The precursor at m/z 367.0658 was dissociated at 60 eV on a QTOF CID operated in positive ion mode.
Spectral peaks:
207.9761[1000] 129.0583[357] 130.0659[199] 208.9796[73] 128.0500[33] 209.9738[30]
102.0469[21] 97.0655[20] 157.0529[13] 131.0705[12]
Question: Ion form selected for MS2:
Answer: [M+H]+
Question: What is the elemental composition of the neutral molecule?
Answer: C16H19BrN2O3
Question: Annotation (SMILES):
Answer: O=C(Cc1c[nH]c2cc(Br)ccc12)NC1(CO)CCOCC1
Question: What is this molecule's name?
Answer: 2-(6-bromo-1H-indol-3-yl)-N-[4-(hydroxymethyl)oxan-4-yl]acetamide
